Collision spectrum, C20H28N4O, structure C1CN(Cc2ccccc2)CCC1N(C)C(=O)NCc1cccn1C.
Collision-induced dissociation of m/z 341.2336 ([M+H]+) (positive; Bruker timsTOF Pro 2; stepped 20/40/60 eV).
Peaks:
|| Mass || INTENSITY || Ion ||
|| 91.055 || 53 || C7H7+ ||
|| 94.066 || 100 || C6H8N+ ||
|| 172.113 || 7 || C12H14N+ ||
|| 174.128 || 28 || C12H16N+ ||
|| 205.171 || 33 || C13H21N2+ ||
|| 231.149 || 6 || C14H19N2O+ ||
|| 260.176 || 9 || C15H22N3O+ ||
|| 341.234 || 22 || C20H29N4O+ ||
